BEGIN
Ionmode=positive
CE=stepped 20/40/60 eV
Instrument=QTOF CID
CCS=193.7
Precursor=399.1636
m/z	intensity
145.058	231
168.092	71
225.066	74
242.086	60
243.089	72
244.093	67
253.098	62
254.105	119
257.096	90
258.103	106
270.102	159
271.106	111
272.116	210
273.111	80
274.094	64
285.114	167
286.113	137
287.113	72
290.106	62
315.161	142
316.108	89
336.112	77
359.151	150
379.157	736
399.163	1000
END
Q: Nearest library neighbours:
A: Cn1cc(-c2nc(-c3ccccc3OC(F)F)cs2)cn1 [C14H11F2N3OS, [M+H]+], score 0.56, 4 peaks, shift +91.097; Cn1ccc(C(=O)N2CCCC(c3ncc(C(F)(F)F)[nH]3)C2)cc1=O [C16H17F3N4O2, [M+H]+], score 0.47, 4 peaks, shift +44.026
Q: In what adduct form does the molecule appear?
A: [M+H]+
Q: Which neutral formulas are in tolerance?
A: C16H26N6O2S2 (+1.1 ppm), C21H20F2N4O2 (+2.2 ppm), C18H27ClN4O2S (+5.0 ppm), C13H22N10O3S (-8.5 ppm), C11H24ClFN10OS (+8.9 ppm); 132 CHNOPSFCl formulas within 10 ppm
Q: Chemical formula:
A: C21H20F2N4O2
Q: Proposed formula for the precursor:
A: C21H21F2N4O2+
Q: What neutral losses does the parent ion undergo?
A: FH (hydrogen fluoride) to 379.157
Q: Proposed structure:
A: CCN1CC(=Cc2cn(C)nc2C(F)F)c2nc3ccccc3c(C(=O)O)c2C1
